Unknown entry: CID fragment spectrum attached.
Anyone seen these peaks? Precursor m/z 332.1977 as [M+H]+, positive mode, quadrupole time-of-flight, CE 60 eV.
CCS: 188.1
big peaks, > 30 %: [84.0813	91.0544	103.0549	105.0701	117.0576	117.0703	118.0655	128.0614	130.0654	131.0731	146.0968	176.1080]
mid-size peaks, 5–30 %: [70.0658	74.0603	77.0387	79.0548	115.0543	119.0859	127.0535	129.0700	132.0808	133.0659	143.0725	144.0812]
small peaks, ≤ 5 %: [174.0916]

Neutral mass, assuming [M+H]+: 332.1977 - 1.0073 = 331.1904 Da.
Taking C18H25N3O3 from the 24 candidates at 10 ppm (+2.5 ppm error, RDBE 8).
The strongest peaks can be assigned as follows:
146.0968 C10H12N+, loss of C8H14N2O3
131.0731 C9H9N+, loss of C9H17N2O3
130.0654 C9H8N+, loss of C9H18N2O3
118.0655 C8H8N+, loss of C10H18N2O3
117.0703 C9H9+, loss of C9H17N3O3
117.0576 C8H7N+, loss of C10H19N2O3
105.0701 C8H9+, loss of C10H17N3O3
91.0544 C7H7+, loss of C11H19N3O3; benzyl/tropylium
84.0813 C5H10N+, loss of C13H16N2O3
Substructures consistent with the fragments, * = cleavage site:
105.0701 *CC(*)c1ccccc1
91.0544 *C(*)c1ccccc1
Identified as O=C(CN1CCOC(c2ccccc2)C1)NC1CCCCNC1=O (molecular formula C18H25N3O3).
